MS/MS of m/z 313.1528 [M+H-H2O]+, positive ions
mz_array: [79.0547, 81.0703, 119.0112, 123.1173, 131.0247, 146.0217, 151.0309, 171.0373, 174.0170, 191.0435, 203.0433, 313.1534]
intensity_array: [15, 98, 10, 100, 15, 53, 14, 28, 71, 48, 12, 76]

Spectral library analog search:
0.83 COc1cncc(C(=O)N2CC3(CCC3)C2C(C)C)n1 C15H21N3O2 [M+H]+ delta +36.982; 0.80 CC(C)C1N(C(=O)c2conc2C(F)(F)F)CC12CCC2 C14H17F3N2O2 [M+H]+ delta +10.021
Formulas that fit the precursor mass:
C16H21F3N2O2 (+1.7 ppm), C14H18N8O2 (+2.5 ppm), C18H22N2O4 (-5.7 ppm), C13H22N4O6 (+6.5 ppm), C14H20F6N2 (+9.1 ppm); 45 CHNOPSFCl formulas within 10 ppm
Molecular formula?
C16H21F3N2O2
Determine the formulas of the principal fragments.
191.0435 C7H6F3N2O+; 174.0170 C7H3F3NO+; 171.0373 C7H5F2N2O+; 146.0217 C6H3F3N+; 131.0247 C7H3N2O+; 123.1173 C9H15+; 81.0703 C6H9+; 79.0547 C6H7+
Propose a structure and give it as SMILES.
C1CCC(C(C)(O)CNC(=O)c2ccncc2C(F)(F)F)CC1
Instrument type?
Bruker timsTOF Pro 2
CE:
20/40/60 eV combined
Collision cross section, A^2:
166.9
